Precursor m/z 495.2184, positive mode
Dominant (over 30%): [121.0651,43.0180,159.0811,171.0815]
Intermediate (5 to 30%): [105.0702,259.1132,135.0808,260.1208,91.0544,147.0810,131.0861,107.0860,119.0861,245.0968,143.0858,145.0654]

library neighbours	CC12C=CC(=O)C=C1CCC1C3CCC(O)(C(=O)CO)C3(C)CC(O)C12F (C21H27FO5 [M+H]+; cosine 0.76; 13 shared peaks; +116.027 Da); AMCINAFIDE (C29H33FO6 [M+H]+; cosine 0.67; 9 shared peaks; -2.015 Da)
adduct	[M+H]+
formula	C26H32F2O7
fragments	121.0651 C8H9O+; 105.0702 C8H9+; 43.0180 C2H3O+
rdbe	10
class	Pregnane steroids
smiles	CC(=O)OCC(=O)C1(OC(C)=O)C(C)CC2C3CC(F)C4=CC(=O)C=CC4(C)C3(F)C(O)CC21C
name	Diflorasone diacetate
instrument	Orbitrap ID-X
collision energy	NCE 60
